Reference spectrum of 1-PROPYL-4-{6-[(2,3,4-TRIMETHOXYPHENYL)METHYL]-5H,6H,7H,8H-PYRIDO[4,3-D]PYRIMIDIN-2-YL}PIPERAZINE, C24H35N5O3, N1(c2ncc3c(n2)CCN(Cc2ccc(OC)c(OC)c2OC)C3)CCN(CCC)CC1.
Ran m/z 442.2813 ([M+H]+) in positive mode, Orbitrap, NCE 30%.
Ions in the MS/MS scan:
|peak_mz|Intensity|annotation|
|:-:|:-:|:-:|
|148.0867|0.04|C8H10N3+|
|166.0623|0.11|C9H10O3+|
|181.0857|1.00|C10H13O3+|
|233.1760|0.32|C13H21N4+|
|260.1869|0.02|C14H22N5+|
